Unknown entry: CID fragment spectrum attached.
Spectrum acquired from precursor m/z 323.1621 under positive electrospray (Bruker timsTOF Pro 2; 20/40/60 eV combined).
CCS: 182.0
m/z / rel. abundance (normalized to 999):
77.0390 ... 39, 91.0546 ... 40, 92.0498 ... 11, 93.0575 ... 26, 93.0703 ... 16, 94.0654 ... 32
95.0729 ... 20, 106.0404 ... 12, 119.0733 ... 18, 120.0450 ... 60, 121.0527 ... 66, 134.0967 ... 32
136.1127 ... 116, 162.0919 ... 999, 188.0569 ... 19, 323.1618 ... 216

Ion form [M+H]+; neutral M computed as 323.1621 - 1.0073 = 322.1548.
Mass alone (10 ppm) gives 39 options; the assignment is C17H18N6O, error +1.9 ppm, RDBE 12.
Formulas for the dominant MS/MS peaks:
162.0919 C10H12NO+, loss of C7H7N5
136.1127 C9H14N+, loss of C8H5N5O
120.0450 C7H6NO+, loss of C10H13N5
91.0546 C7H7+, loss of C10H12N6O
77.0390 C6H5+, loss of C11H14N6O
The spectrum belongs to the C17H18N6O compound Cc1cc(C(=O)Nc2cnn(-c3ncccn3)c2)c(C)n1C1CC1.
